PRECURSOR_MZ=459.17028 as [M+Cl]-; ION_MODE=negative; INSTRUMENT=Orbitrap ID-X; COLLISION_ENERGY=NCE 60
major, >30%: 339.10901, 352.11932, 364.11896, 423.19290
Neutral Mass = 424.2012
Candidate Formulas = C25H24N6O (-0.7 ppm), C14H26F6N6O2 (-3.0 ppm), C19H34ClF5S (+4.5 ppm); 65 CHNOPSFCl formulas within 5 ppm
Formula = C25H24N6O
Name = meta-Hoechst
Smiles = CN1CCN(c2ccc3nc(-c4ccc5nc(-c6cccc(O)c6)[nH]c5c4)[nH]c3c2)CC1
